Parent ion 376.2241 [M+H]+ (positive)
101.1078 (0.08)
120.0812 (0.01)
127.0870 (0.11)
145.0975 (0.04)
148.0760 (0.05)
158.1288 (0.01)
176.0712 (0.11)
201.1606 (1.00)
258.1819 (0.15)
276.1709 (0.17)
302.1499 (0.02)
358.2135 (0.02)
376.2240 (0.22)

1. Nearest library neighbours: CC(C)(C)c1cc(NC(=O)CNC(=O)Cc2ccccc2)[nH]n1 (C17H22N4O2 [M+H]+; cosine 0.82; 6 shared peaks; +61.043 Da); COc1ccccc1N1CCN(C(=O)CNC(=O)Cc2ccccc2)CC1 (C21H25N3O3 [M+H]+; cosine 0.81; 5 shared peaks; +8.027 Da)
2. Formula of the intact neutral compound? C20H29N3O4
3. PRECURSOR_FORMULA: C20H30N3O4+
4. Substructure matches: amide; carbamate; benzene ring
5. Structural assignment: C(=O)(CNC(=O)Cc1ccccc1)N1CCCN(C(=O)OCC(C)C)CC1
6. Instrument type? Bruker timsTOF Pro 2
7. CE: 20 eV
8. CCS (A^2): 186.6
